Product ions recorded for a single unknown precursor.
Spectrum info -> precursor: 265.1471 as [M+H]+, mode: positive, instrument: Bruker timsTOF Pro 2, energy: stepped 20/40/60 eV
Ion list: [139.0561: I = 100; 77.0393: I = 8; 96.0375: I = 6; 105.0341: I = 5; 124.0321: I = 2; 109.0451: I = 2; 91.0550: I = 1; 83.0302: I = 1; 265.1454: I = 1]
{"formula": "C13H17FN4O", "smiles": "COc1ccc(CN(C)Cc2cn(C)nn2)cc1F"}
